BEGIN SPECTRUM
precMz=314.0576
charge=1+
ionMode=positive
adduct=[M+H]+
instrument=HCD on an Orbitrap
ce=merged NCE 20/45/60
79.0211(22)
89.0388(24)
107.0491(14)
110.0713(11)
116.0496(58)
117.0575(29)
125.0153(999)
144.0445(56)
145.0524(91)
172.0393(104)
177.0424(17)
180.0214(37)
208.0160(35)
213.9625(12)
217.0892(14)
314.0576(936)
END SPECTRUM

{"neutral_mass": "313.0506", "precursor_ion": "C17H13ClNO3+", "fragments": "172.0393 C10H6NO2+, 145.0524 C9H7NO+, 125.0153 C7H6Cl+", "diagnostic_ions": "125.0153 = chlorobenzyl", "formula": "C17H12ClNO3", "rdbe": "12", "groups": "ester; benzene ring; pyridine; aryl chloride", "smiles": "O=C(OCc1ccc(Cl)cc1)c1cc(=O)[nH]c2ccccc12", "name": "4-chlorobenzyl 2-hydroxy-4-quinolinecarboxylate"}
